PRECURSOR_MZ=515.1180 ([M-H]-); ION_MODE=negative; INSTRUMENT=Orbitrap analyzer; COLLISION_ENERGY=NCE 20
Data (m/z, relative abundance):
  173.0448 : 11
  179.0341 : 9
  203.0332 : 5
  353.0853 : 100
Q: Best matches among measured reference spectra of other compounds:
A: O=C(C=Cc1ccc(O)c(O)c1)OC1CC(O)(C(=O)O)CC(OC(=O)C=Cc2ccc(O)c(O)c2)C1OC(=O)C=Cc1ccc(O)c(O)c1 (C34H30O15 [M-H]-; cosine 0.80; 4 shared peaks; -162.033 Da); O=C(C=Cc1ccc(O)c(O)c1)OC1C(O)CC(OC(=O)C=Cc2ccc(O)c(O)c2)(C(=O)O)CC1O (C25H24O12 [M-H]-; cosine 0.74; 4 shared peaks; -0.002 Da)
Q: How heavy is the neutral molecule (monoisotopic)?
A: 516.1268
Q: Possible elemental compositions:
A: C33H16F4N2 (+0.6 ppm), C18H33Cl2F2O8P (-1.0 ppm), C26H26Cl2F4O2 (+1.3 ppm), C25H24O12 (-2.9 ppm), C16H26FN4O12P (-3.1 ppm); 284 CHNOPSFCl formulas within 5 ppm
Q: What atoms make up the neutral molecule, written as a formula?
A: C25H24O12
Q: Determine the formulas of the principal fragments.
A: 353.0853 C16H17O9-, 203.0332 C11H7O4-, 179.0341 C9H7O4-, 173.0448 C7H9O5-
Q: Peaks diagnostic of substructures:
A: 179.0341 = caffeate
Q: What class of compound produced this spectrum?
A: Organooxygen compounds / Alcohols and polyols
Q: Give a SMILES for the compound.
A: c1cc(C=CC(=O)OC2CC(O)(C(=O)O)CC(O)C2OC(=O)C=Cc2ccc(O)c(O)c2)cc(O)c1O
Q: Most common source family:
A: Asteraceae
